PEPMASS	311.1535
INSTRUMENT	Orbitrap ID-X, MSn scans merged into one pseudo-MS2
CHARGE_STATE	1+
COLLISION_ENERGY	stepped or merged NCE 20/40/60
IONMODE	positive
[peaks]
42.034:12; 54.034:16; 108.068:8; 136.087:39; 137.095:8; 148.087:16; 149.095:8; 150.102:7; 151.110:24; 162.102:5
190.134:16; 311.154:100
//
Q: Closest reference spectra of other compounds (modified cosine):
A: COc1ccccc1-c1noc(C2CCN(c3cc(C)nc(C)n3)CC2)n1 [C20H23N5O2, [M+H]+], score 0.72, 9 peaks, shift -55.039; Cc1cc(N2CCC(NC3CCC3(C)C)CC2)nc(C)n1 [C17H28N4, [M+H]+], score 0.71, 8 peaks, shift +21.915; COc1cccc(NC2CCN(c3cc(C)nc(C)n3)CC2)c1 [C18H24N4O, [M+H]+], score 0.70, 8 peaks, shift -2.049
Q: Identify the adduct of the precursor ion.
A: [M+H]+
Q: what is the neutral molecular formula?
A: C14H22N4O2S
Q: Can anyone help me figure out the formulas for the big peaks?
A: 190.134 C11H16N3+, 151.110 C8H13N3+, 148.087 C8H10N3+, 136.087 C7H10N3+, 54.034 C3H4N+
Q: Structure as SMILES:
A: Cc1cc(N2CCCC(NS(=O)(=O)C3CC3)C2)nc(C)n1
Q: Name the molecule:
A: N-[1-(2,6-dimethylpyrimidin-4-yl)piperidin-3-yl]cyclopropanesulfonamide
